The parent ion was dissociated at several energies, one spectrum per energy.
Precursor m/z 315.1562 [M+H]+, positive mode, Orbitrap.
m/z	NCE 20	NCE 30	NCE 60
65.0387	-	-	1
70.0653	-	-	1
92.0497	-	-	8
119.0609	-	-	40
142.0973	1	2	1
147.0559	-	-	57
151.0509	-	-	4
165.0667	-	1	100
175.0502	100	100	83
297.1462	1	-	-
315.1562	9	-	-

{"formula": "C15H18N6O2", "smiles": "CC(C)c1n[nH]c(CNC(=O)c2ccc3[nH]c(=O)n(C)c3c2)n1"}
